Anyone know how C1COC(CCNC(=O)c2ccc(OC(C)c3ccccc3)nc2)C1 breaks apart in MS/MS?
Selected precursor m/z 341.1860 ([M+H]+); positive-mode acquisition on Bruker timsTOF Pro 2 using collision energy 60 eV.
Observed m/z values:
weak, ≤ 5 %:
82.029
medium, 5–30 %:
77.039	78.033	94.029	103.057	79.054	139.051	140.034	96.047	105.070
strong, > 30 %:
122.023
CCS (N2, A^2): 268.4
